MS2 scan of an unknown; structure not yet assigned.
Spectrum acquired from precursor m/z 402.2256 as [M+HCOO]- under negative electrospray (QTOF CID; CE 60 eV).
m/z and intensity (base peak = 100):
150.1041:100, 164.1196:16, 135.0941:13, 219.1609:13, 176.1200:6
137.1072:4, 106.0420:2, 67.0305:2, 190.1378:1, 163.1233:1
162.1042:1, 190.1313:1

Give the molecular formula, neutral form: C18H27N7O
Enter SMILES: Cc1cc(N2CCN(C(=O)NCCn3ccnc3)CC2)nc(C(C)C)n1
